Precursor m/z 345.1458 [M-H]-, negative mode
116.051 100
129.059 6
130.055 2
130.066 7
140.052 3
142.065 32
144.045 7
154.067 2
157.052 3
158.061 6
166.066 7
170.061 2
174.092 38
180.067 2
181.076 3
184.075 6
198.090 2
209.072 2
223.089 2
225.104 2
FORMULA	C18H22N2O5
SMILES	COCCn1cc(C(=O)N2CCOC(CC(=O)O)C2)c2ccccc21
INSTRUMENT	Bruker timsTOF Pro 2
COLLISION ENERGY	60 eV
CCS	180.8
